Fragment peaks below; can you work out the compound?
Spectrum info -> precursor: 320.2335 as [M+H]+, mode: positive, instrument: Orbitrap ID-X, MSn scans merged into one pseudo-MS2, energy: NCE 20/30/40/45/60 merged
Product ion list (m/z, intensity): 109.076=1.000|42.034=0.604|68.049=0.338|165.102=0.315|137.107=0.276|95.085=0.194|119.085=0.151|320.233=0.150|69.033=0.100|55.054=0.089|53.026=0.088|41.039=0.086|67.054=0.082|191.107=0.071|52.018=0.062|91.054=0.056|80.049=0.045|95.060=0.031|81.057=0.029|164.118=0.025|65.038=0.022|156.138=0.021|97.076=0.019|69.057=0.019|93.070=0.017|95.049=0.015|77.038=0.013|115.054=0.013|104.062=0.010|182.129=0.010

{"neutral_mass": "319.2260", "precursor_ion": "C18H30N3O2+", "fragments": "165.102 C9H13N2O+; 137.107 C8H13N2+; 119.085 C9H11+; 109.076 C6H9N2+; 95.085 C7H11+; 69.033 C4H5O+; 68.049 C4H6N+; 42.034 C2H4N+", "formula": "C18H29N3O2", "rdbe": "6", "groups": "amide, pyrazole", "smiles": "Cc1n[nH]c(C)c1CC(C)C(=O)NC1CCCC12CCOCC2"}
